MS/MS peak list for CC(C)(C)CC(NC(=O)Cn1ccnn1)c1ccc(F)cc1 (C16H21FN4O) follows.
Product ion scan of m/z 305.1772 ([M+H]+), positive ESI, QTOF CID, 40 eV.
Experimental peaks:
dominant (>30%)	70.041, 109.045, 123.061
intermediate (5-30%)	82.041, 103.055, 110.035, 127.062, 135.061
minor (<5%)	120.081, 121.045, 132.081
